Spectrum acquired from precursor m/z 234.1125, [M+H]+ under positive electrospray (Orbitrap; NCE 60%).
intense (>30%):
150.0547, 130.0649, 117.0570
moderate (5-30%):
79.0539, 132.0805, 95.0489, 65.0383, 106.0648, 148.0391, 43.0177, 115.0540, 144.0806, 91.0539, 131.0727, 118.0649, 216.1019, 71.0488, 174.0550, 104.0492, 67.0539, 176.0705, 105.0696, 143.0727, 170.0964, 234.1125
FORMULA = C13H15NO3
GROUPS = carboxylic acid, aniline nitrogen, benzene ring, morpholine
SMILES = O=C(O)c1ccc(N2CC3CCC(C2)O3)cc1
